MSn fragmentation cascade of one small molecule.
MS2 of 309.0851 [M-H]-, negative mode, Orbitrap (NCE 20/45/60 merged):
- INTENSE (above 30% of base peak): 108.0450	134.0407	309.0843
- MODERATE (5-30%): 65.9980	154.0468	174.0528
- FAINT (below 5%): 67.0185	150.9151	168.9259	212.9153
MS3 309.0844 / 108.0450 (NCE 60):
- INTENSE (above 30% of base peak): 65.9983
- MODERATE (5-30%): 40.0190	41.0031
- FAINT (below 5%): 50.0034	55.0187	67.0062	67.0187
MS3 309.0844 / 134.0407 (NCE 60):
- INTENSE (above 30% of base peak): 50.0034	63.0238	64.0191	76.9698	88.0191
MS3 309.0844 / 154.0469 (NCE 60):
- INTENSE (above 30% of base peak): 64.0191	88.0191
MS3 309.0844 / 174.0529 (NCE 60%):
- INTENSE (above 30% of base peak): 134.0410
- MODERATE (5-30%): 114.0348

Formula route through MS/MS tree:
C15H12F3N2O2-, minus C9H6F3NO gives C6H6NO-
C15H12F3N2O2-, minus C7H7F2NO2 gives C8H5FN-
C15H12F3N2O2-, minus C7H6FNO2 gives C8H6F2N-
C15H12F3N2O2-, minus C7H5NO2 gives C8H7F3N-
1. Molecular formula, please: C15H13F3N2O2
2. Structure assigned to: Laflunimus
3. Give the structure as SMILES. Cc1cc(NC(=O)C(C#N)=C(O)C2CC2)ccc1C(F)(F)F
